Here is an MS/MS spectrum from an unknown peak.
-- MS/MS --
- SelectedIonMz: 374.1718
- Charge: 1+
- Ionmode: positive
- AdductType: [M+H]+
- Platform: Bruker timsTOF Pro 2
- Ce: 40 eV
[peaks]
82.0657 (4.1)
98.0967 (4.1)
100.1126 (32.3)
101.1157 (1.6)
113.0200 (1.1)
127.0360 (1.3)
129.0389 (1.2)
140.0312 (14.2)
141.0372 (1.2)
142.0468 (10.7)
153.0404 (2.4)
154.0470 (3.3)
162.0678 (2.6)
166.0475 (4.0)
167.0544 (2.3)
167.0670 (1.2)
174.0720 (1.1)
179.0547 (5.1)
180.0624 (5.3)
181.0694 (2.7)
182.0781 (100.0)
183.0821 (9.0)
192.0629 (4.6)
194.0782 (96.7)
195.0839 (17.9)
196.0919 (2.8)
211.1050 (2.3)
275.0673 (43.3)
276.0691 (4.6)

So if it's [M+H]+, the molecule itself is 374.1718 - 1.0073 = 373.1645 Da.
How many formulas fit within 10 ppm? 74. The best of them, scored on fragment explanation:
C12H23N9O3S +0.2 ppm, 98%
C16H24FN3O6 -1.0 ppm, 98%
C18H29FNO2PS +1.2 ppm, 98%
C17H25F2N3O2S +2.6 ppm, 98%
Peak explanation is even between C17H25F2N3O2S and C12H23N9O3S. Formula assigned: C17H25F2N3O2S (+2.6 ppm, RDBE 6).
Candidate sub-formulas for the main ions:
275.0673 C11H13F2N2O2S+, loss of C6H13N
194.0782 C11H10F2N+, loss of C6H16N2O2S
182.0781 C10H10F2N+, loss of C7H16N2O2S
180.0624 C10H8F2N+, loss of C7H18N2O2S
142.0468 C7H6F2N+, loss of C10H20N2O2S
140.0312 C7H4F2N+, loss of C10H22N2O2S
100.1126 C6H14N+, loss of C11H12F2N2O2S
Confirmed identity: N-{[1-(3,4-difluorophenyl)pyrrolidin-3-yl]methyl}-3-methylpiperidine-1-sulfonamide, C17H25F2N3O2S, CC1CCCN(S(=O)(=O)NCC2CCN(c3ccc(F)c(F)c3)C2)C1
